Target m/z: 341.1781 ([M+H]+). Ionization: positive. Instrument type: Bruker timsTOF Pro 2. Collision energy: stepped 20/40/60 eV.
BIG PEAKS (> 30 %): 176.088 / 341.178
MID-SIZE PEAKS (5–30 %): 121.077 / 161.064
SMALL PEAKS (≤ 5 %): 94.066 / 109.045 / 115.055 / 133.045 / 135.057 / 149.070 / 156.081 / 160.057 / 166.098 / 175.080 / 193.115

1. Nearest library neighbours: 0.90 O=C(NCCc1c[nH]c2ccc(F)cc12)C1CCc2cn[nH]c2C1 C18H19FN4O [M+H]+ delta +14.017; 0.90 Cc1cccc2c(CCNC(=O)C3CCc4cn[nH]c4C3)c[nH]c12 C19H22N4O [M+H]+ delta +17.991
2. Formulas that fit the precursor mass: C19H21FN4O (+2.6 ppm), C22H20N4 (+6.0 ppm), C14H24N6O2S (+7.9 ppm), C17H31Cl2FO (-8.2 ppm), C15H32O4S2 (-9.9 ppm); 43 CHNOPSFCl formulas within 10 ppm
3. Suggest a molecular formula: C19H21FN4O
4. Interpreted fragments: 176.088 C11H11FN+; 161.064 C10H8FN+; 94.066 C6H8N+
5. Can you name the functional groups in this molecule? amide, benzene ring, indole, pyrazole, aryl fluoride
6. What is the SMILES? Cn1cc(CCNC(=O)C2CCc3cn[nH]c3C2)c2ccc(F)cc21
